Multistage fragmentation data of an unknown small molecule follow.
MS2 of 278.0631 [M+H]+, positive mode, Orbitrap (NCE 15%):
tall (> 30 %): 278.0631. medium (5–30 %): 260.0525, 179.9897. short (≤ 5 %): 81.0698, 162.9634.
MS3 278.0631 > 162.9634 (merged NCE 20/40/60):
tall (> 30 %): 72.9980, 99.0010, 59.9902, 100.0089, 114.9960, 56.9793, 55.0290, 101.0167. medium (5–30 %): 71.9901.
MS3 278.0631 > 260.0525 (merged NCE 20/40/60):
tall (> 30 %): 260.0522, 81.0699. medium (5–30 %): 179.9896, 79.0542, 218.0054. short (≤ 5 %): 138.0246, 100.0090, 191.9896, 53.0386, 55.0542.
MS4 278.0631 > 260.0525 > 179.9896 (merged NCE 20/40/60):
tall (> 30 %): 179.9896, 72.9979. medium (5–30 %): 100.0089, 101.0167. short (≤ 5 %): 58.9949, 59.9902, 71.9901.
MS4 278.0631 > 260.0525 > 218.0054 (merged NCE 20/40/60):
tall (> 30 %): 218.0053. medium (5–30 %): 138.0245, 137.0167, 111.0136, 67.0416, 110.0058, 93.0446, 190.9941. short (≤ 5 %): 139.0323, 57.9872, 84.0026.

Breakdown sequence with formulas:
C9H16N3O3S2+ -(C6H13NO)-> C3H3N2O2S2+
C9H16N3O3S2+ -(H2O)-> C9H14N3O2S2+ -(C6H8)-> C3H6N3O2S2+
C9H16N3O3S2+ -(H2O)-> C9H14N3O2S2+ -(C3H6)-> C6H8N3O2S2+
Formula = C9H15N3O3S2
Smiles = NS(=O)(=O)c1cnc(NC2CCCC(O)C2)s1
